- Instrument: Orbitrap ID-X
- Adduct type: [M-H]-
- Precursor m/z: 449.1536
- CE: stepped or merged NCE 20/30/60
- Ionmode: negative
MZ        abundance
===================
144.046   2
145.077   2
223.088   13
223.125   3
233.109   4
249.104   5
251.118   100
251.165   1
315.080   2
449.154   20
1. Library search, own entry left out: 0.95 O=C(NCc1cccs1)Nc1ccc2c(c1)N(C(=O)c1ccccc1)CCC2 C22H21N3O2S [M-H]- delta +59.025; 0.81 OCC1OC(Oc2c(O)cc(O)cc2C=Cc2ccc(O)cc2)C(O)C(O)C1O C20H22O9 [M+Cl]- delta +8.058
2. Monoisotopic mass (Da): 450.1613
3. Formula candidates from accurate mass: C25H26N2O4S (-1.0 ppm), C14H23FN8O8 (-3.1 ppm), C19H32Cl2N4O2S (-3.2 ppm); 128 CHNOPSFCl formulas within 5 ppm
4. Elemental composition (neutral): C25H26N2O4S
5. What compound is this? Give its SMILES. COc1ccc(CCS(=O)(=O)Nc2ccc3c(c2)N(C(=O)c2ccccc2)CCC3)cc1
